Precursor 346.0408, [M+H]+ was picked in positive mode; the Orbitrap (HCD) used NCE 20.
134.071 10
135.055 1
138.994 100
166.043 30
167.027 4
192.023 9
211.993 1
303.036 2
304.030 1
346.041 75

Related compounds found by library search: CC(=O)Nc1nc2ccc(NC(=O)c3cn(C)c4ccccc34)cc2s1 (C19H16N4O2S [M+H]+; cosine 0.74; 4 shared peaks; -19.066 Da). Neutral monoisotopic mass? 345.0339. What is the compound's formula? C16H12ClN3O2S. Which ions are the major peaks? 192.023 C8H6N3OS+; 166.043 C7H8N3S+; 138.994 C7H4ClO+; 134.071 C7H8N3+. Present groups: ketone, thioether, benzene ring, pyridine, aryl chloride. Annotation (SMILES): Cc1ccn2c(=O)nc(SCC(=O)c3ccc(Cl)cc3)nc2c1.
